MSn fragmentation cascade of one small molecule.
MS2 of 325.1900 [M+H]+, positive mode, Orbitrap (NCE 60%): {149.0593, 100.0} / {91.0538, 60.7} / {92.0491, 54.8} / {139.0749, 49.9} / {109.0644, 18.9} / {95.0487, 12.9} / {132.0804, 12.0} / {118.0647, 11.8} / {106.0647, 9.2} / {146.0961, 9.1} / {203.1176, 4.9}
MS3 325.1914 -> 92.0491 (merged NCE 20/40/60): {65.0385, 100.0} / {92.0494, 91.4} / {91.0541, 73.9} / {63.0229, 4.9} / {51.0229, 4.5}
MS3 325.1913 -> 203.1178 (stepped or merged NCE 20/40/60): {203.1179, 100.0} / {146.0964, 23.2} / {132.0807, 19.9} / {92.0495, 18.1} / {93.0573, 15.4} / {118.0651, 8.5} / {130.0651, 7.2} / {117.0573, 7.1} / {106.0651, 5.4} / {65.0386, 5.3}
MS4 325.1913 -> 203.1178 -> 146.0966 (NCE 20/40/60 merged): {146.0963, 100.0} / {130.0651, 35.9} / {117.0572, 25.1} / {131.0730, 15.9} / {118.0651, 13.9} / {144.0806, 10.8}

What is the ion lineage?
C20H25N2O2+ -(C14H19NO2)-> C6H6N+
C20H25N2O2+ -(C8H10O)-> C12H15N2O+ -(C2H3NO)-> C10H12N+
- Elemental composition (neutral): C20H24N2O2
- Structural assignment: Cc1ccc(C(=O)N2CCC(Cc3cccnc3)CC2)cc1OC
